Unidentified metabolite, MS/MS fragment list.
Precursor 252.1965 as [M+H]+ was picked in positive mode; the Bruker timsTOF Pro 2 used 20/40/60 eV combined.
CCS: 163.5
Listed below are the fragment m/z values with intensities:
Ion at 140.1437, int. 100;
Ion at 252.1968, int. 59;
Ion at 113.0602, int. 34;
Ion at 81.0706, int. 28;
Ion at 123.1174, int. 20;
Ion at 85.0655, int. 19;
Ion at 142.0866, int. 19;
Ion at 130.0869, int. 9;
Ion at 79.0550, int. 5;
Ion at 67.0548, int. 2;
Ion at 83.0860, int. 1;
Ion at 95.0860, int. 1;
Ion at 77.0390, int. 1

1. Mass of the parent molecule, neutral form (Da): 251.1885
2. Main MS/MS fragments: 140.1437 C9H18N+, 113.0602 C6H9O2+, 81.0706 C6H9+
3. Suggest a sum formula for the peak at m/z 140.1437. C9H18N+
4. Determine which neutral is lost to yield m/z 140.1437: C6H8O2
5. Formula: C15H25NO2
6. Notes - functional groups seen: amide
7. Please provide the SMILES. O=C(NC1CC1C1CCCCC1)C1CCCOC1
